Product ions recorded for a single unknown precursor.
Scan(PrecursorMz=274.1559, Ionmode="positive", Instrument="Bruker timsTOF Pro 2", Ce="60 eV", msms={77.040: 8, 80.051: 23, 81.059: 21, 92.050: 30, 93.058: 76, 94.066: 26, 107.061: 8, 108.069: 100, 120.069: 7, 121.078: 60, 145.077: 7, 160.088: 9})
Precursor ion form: [M+H]+. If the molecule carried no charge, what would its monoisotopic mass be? 273.1477. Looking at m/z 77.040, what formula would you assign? C6H5+. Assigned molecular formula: C15H19N3O2. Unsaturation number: 8. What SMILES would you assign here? Cc1cc(CNc2cccc(NC(=O)C(C)C)c2)no1.
